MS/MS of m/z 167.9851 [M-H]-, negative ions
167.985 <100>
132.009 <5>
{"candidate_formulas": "C6H4NO3P (-3.0 ppm), C7H4ClNO2 (-4.0 ppm)", "formula": "C7H4ClNO2", "precursor_ion": "C7H3ClNO2-", "fragments": "132.009 C7H2NO2-", "smiles": "O=c1[nH]c2cc(Cl)ccc2o1", "name": "chlorzoxazone", "instrument": "Orbitrap ID-X", "collision_energy": "20% (normalized)"}
